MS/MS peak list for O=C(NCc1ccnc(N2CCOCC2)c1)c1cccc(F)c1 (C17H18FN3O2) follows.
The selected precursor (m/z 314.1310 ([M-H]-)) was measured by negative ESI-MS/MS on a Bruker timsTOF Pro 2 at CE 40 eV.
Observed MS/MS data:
163.087 100 C9H11N2O-
95.030 74 C6H4F-
75.024 18 C6H3-
149.035 12
121.040 6
94.030 6
218.093 4 C11H12N3O2-
314.132 3 C17H17FN3O2-
